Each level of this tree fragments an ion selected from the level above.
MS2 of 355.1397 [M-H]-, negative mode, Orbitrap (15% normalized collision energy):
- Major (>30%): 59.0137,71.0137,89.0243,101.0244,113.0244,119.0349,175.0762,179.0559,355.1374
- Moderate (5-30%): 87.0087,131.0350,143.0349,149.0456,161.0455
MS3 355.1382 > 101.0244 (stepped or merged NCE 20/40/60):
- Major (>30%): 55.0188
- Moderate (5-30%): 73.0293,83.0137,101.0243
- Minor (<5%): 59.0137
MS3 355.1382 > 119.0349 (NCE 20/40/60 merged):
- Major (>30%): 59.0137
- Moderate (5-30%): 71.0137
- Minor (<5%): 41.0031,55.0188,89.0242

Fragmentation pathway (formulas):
C17H23O8- -(C13H18O5)-> C4H5O3-
C17H23O8- -(C13H16O4)-> C4H7O4-
Give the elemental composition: C17H24O8. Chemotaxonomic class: Lipids and lipid-like molecules > Fatty Acyls > Fatty acyl glycosides. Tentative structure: O=C(O)CC(CCc1ccccc1)OC1OC(CO)C(O)C(O)C1O. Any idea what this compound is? (3R)-5-phenyl-3-[(2R,3R,4S,5S,6R)-3,4,5-trihydroxy-6-(hydroxymethyl)oxan-2-yl]oxypentanoic acid.
